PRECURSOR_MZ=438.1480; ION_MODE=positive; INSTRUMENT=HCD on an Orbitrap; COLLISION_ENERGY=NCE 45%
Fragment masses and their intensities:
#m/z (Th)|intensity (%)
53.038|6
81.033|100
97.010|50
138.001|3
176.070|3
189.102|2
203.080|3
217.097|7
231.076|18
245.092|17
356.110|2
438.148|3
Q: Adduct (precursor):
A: [M+H]+
Q: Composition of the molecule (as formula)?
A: C23H23N3O4S
Q: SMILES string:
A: COc1ccc(OC)c(-c2cc(C(=O)N(Cc3ccsc3)Cc3ccco3)n(C)n2)c1
